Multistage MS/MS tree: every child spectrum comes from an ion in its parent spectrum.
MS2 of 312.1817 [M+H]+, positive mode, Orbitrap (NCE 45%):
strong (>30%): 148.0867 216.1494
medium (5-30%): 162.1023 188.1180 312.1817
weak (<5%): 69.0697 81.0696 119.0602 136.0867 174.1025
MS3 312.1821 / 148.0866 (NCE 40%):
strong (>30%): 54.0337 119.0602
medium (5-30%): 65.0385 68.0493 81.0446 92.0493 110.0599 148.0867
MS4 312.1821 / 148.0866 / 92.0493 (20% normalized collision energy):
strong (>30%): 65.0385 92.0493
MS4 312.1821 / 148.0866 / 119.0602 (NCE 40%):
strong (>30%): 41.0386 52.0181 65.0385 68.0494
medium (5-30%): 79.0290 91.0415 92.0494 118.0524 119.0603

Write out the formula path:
C17H22N5O+, minus C9H12N2O gives C8H10N3+, minus C2H4N2 gives C6H6N+
C17H22N5O+, minus C9H12N2O gives C8H10N3+, minus CH3N gives C7H7N2+
1. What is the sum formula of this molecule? C17H21N5O
2. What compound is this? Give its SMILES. c1cnc(OCC2CCN(c3ccnc(C4CC4)n3)CC2)cn1
